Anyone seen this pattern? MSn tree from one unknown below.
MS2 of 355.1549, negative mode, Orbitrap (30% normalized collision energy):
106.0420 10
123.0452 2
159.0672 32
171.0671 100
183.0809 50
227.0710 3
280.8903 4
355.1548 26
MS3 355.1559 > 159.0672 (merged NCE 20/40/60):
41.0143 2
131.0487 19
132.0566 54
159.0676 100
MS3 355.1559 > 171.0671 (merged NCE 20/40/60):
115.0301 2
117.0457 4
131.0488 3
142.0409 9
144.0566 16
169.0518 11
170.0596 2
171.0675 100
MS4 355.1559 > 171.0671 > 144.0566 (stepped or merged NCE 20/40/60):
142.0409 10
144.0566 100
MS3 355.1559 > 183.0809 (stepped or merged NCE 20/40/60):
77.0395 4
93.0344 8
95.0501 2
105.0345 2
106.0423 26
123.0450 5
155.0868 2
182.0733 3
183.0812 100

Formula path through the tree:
C22H19N4O- -(C14H12O)-> C8H7N4-
C22H19N4O- -(C13H12O)-> C9H7N4- -(CHN)-> C8H6N3-
C22H19N4O- -(C9H8N4)-> C13H11O-
Adduct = [M-H]-
Formula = C22H20N4O
Class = Diphenylethers
Smiles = Nc1ccc2ncnc(NCCc3ccc(Oc4ccccc4)cc3)c2c1
